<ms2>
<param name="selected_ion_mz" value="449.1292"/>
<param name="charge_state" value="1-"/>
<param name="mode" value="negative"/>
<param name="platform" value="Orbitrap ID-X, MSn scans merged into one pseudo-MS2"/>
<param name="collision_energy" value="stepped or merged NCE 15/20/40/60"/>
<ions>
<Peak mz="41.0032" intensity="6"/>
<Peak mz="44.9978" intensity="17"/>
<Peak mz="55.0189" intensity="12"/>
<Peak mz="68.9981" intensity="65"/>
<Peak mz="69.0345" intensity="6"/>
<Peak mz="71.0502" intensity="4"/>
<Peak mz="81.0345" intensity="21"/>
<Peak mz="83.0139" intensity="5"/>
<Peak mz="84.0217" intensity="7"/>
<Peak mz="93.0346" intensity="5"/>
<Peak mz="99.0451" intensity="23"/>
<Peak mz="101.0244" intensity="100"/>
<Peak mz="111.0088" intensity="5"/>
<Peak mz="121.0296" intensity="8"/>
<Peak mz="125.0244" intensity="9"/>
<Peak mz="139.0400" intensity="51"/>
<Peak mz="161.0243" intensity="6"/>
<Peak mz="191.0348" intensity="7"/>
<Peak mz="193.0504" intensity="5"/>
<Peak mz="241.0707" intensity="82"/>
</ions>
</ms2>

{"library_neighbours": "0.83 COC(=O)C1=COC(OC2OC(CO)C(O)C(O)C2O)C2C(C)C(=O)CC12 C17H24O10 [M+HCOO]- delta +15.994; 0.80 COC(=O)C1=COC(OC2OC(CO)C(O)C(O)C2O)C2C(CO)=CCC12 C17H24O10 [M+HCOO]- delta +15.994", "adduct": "[M+HCOO]-", "candidate_formulas": "C13H24Cl2F2N6O2 (+1.0 ppm), C15H30Cl2N2O4S (+1.6 ppm), C17H24O11 (-2.1 ppm), C20H27Cl2FO3 (-2.8 ppm); 84 CHNOPSFCl formulas within 5 ppm", "formula": "C17H24O11", "fragments": "241.0707 C11H13O6-, 139.0400 C7H7O3-, 101.0244 C4H5O3-, 99.0451 C5H7O2-, 68.9981 C3HO2-", "class": "Prenol lipids / Terpene glycosides", "np_class": "Terpenoids; Monoterpenoids; Iridoids monoterpenoids", "groups": "ester; alcohol; methoxy; glycoside", "name": "Feretoside", "smiles": "OC1C(OC2OC=C(C(=O)OC)C3C(O)C=C(CO)C23)OC(CO)C(O)C1O"}
